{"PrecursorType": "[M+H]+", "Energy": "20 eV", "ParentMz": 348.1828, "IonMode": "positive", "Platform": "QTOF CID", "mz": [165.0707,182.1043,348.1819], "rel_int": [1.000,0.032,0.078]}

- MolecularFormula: C20H21N5O
- Which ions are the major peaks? 182.1043 C7H12N5O+; 165.0707 C13H9+
- Functional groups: tertiary amine, benzene ring, piperazine
- Candidate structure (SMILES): O=c1nc(CN2CCN(C3c4ccccc4-c4ccccc43)CC2)[nH][nH]1
- Which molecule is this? 5-{[4-(9H-fluoren-9-yl)piperazin-1-yl]methyl}-2,3-dihydro-1H-1,2,4-triazol-3-one
